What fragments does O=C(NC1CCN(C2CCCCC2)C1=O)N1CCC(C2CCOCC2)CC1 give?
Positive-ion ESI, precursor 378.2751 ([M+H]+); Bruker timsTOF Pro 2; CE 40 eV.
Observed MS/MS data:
mz <- c(209.129, 196.134, 181.134, 178.123, 170.155, 166.123, 127.051, 124.113, 112.077, 109.102, 107.086, 99.056, 93.070, 83.086)
intensity <- c(100, 14, 6, 3, 57, 5, 39, 2, 2, 3, 3, 36, 3, 3)
CCS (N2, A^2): 206.3
